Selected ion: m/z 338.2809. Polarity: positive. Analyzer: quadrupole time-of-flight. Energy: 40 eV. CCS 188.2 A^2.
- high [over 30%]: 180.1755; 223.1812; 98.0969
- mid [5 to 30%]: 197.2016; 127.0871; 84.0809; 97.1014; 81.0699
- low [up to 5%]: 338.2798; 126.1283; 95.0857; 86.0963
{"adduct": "[M+H]+", "formula": "C19H35N3O2", "smiles": "O=C(NC1CCN(CC2CCCCC2)CC1)NC1(CO)CCCC1"}
